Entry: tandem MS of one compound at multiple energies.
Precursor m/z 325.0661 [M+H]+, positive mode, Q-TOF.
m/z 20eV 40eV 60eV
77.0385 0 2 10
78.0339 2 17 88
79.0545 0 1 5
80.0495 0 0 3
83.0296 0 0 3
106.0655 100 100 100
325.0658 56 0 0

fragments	106.0655 C7H8N+, 78.0339 C5H4N+, 77.0385 C6H5+
formula	C14H13FN2O4S
smiles	n1ccccc1C(C)NS(=O)(=O)c1ccc(F)c(C(=O)O)c1
